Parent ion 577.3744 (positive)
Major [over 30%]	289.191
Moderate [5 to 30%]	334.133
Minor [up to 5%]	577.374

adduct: [2M+H]+
formula: C17H24N2O2
fragments: 289.191 C17H25N2O2+
rdbe: 7
instrument: Bruker timsTOF Pro 2
collision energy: 20 eV
ccs: 242.2
